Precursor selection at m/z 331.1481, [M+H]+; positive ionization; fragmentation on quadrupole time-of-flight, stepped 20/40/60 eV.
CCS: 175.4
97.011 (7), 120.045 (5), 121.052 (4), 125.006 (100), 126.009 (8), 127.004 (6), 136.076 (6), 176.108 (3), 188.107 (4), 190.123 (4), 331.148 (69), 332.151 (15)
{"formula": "C18H22N2O2S", "precursor_ion": "C18H23N2O2S+", "fragments": "136.076 C8H10NO+; 125.006 C6H5OS+; 121.052 C7H7NO+; 120.045 C7H6NO+; 97.011 C5H5S+", "groups": "amide; methoxy; aniline nitrogen; benzene ring; pyrrolidine; thiophene", "smiles": "C1C(CNC(=O)c2sccc2C)CCN1c1ccccc1OC"}
